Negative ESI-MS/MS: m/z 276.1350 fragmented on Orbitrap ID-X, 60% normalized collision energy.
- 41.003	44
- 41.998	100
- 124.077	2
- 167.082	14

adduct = [M-H]-
neutral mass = 277.1426
candidate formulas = C12H21F2N3S (-0.5 ppm), C14H19N3O3 (-1.3 ppm), C9H20ClN7O (+1.8 ppm), C8H20N7O2P (+2.4 ppm), C9H19F4N3O2 (+3.4 ppm)
formula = C14H19N3O3
diagnostic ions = 41.998 = cyanate
smiles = NC(=O)C1(NC(=O)c2cc(C3CC3)no2)CCCCC1
